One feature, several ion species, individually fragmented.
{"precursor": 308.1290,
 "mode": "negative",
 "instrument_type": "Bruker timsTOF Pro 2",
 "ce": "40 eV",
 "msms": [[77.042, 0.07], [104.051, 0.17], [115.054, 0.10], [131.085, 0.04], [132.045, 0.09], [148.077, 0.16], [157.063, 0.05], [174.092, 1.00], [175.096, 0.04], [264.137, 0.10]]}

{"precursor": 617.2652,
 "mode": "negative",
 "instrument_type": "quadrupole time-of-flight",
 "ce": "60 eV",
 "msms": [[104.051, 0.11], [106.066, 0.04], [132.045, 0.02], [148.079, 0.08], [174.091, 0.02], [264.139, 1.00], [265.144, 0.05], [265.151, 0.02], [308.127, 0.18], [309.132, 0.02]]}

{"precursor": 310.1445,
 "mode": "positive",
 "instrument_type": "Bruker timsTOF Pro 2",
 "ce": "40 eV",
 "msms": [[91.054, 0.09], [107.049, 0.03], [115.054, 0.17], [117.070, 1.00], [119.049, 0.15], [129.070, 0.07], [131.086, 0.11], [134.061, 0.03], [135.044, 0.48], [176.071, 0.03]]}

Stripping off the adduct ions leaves 309.1363 from 308.1290 as [M-H]-, 309.1362 from 617.2652 as [2M-H]-, 309.1372 from 310.1445 as [M+H]+.
formula	C19H19NO3
fragments	from the [2M-H]- precursor, 308.127 C19H18NO3-; 264.139 C18H18NO-; 106.066 C7H8N-; 104.051 C7H6N-
smiles	C(NC(=O)CC1CCc2ccccc21)c1cccc(C(=O)O)c1
